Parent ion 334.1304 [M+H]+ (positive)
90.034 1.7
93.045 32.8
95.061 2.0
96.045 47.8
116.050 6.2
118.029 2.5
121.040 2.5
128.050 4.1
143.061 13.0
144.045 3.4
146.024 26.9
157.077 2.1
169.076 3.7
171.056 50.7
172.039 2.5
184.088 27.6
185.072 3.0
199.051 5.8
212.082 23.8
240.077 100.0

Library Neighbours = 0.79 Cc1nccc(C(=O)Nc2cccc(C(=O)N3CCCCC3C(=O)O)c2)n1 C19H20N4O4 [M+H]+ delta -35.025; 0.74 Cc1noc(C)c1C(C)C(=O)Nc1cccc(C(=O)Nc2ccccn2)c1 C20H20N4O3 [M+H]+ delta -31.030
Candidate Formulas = C18H15N5O2 (+1.6 ppm), C10H22ClF2N5OS (+8.9 ppm), C12H19F4NO5 (+9.6 ppm); 57 CHNOPSFCl formulas within 10 ppm
Formula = C18H15N5O2
Smiles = Cc1nccc(C(=O)Nc2cccc(C(=O)Nc3ccccn3)c2)n1
Instrument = Bruker timsTOF Pro 2
Collision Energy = 40 eV
Ccs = 190.3
